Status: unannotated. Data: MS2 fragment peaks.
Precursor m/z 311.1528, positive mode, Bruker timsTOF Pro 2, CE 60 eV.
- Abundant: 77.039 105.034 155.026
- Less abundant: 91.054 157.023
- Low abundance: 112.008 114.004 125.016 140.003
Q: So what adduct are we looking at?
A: [M+H]+
Q: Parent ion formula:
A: C16H24ClN2O2+
Q: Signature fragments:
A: 91.054 = benzyl/tropylium; 77.039 = phenyl
Q: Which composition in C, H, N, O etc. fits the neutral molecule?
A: C16H23ClN2O2
Q: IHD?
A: 6
Q: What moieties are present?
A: amide; methoxy; tertiary amine; benzene ring; piperidine; aryl chloride
Q: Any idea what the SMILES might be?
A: COc1ccc(CN2CCCC(CNC(C)=O)C2)cc1Cl
